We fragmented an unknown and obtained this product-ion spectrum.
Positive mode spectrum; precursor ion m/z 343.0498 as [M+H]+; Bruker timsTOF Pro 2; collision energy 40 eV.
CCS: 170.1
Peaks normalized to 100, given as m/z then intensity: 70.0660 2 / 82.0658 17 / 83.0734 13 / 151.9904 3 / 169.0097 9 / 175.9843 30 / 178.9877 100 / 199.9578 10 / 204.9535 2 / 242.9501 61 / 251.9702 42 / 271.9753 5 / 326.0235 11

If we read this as [M+H]+, the neutral should be 343.0498 - 1.0073 = 342.0425 Da.
Of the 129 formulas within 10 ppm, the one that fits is C12H14ClF3N2O2S (+2.5 ppm, RDBE 5).
Identify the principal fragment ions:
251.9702 C8H5ClF2NO2S+, loss of C4H10FN
242.9501 C7H3ClF3O2S+, loss of C5H12N2
178.9877 C7H3ClF3+, loss of C5H12N2O2S
83.0734 C5H9N+, loss of C7H6ClF3NO2S
82.0658 C5H8N+, loss of C7H7ClF3NO2S
The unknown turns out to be 1-{1-[4-chloro-2-(trifluoromethyl)benzenesulfonyl]pyrrolidin-3-yl}methanamine; its formula is C12H14ClF3N2O2S and its SMILES is NCC1CCN(S(=O)(=O)c2ccc(Cl)cc2C(F)(F)F)C1.
